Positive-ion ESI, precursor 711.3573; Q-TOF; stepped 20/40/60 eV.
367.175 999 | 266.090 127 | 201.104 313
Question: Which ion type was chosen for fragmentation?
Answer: [2M+Na]+
Question: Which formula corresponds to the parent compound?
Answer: C18H24N4O3
Question: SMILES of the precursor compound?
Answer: COc1cccc(C(NC(=O)N2CCOCC2C)c2nccn2C)c1
